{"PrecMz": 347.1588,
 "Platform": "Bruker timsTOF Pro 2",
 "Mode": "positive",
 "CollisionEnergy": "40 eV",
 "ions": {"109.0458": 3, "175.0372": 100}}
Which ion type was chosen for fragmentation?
[M+H]+
Provide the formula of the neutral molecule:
C16H21F3N2O3
Can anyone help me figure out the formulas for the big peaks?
175.0372 C8H6F3O+
Compound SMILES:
c1cc(CN(C)C(=O)NC(C)C2CCCO2)ccc1OC(F)(F)F
